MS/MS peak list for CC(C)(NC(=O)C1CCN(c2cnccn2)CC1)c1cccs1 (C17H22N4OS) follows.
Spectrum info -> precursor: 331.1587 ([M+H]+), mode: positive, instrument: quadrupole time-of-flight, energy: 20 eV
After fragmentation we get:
125.042 999 C7H9S+
190.098 105 C10H12N3O+
207.124 285 C10H15N4O+
331.159 805 C17H23N4OS+
CCS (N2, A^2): 171.7
